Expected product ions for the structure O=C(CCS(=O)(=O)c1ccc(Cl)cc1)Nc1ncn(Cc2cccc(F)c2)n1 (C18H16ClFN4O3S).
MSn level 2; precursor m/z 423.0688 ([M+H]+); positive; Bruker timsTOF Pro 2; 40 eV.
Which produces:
  83.029:3
  109.045:95 = C7H6F+
  130.972:8 = C5H4ClS+
  158.967:100 = C6H4ClOS+
  193.089:61
  229.089:11
  247.099:16
